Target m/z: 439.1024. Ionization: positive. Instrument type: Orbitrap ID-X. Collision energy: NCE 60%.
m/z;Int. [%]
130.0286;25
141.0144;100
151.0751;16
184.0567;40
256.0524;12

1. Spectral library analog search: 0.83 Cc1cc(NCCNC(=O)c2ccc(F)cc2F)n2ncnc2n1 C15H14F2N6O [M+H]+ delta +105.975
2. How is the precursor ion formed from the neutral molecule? [M+H]+
3. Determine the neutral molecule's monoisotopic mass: 438.0947
4. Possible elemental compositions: C18H15N8O4P (-0.6 ppm), C24H17ClF2N2O2 (+1.1 ppm), C20H18F3N2O4P (-1.2 ppm), C12H19F5N6O2S2 (+4.6 ppm), C10H21Cl2F5N6O3 (-4.8 ppm); 160 CHNOPSFCl formulas within 5 ppm
5. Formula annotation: C24H17ClF2N2O2
6. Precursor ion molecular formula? C24H18ClF2N2O2+
7. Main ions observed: 256.0524 C15H11ClNO+, 184.0567 C9H8F2NO+, 141.0144 C7H3F2O+, 130.0286 C8H4NO+
8. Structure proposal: Cc1cc(C23c4ccccc4C(=O)N2CCN3C(=O)c2ccc(F)c(F)c2)ccc1Cl
9. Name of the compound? (R)-VU 6008667
